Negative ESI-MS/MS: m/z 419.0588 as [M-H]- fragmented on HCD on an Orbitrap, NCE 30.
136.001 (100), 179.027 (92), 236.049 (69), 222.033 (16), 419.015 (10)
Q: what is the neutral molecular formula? C18H17ClN4O4S. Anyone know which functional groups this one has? amide; methoxy; thioether; benzene ring; pyridine; pyrimidine; aryl chloride. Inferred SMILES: O=c1c2c(SCC(=O)Nc3cc(Cl)ccc3OC)ccnc2n(C)c(=O)n1C.
